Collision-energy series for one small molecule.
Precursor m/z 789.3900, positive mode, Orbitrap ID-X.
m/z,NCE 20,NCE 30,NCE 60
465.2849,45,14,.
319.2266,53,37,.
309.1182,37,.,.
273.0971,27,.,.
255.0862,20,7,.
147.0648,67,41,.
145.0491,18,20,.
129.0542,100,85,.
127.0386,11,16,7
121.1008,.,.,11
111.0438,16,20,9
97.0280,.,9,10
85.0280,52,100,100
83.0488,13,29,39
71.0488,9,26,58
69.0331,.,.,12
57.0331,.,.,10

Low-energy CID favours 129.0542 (C6H9O3+), whereas high-energy CID favours 85.0280 (C4H5O2+).
ADDUCT: [M+H]+
FRAGMENTS: 465.2849 C26H41O7+, 319.2266 C20H31O3+, 309.1182 C12H21O9+, 273.0971 C12H17O7+, 255.0862 C12H15O6+, 147.0648 C6H11O4+, 145.0491 C6H9O4+, 129.0542 C6H9O3+
FORMULA: C38H60O17
SMILES: C=C1CC23CCC4C(C)(C(=O)OC5OC(CO)C(O)C(O)C5O)CCCC4(C)C2CCC1(OC1OC(CO)C(O)C(O)C1OC1OC(C)C(O)C(O)C1O)C3
NAME: Dulcoside A
MAIN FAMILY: Asteraceae
